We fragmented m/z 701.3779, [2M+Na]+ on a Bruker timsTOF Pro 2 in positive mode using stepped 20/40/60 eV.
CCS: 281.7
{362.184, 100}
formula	C20H25N3O2
